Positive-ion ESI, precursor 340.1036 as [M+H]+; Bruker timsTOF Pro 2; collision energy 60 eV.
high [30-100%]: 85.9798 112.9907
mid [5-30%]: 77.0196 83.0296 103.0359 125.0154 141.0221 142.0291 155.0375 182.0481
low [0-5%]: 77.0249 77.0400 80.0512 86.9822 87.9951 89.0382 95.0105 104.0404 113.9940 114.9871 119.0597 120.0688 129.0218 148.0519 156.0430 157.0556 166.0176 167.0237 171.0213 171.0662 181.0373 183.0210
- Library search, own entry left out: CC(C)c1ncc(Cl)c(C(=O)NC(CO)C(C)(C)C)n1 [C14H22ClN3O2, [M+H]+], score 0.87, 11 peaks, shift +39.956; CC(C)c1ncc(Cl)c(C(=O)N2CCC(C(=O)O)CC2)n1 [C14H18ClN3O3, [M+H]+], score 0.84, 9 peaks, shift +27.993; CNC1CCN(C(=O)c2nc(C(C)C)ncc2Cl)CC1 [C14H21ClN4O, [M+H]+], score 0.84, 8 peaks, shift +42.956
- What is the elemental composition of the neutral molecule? C13H17ClF3N3O2
- Key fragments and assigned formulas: 155.0375 C7H8ClN2+, 112.9907 C4H2ClN2+, 103.0359 C5H5F2+
- Compound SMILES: CCC(NC(=O)c1nc(C(C)C)ncc1Cl)C(O)C(F)(F)F
